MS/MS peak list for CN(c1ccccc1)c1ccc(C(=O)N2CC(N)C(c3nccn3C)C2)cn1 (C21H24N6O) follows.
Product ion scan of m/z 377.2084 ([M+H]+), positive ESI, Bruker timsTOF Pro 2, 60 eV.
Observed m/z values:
{"masses": [106.066, 115.055, 141.058, 156.081, 168.069, 182.085, 183.092, 211.087],
 "heights": [11, 19, 10, 31, 100, 27, 29, 71],
 "ann": ["C7H8N+", "", "", "", "C11H8N2+", "C12H10N2+", "C12H11N2+", "C13H11N2O+"]}
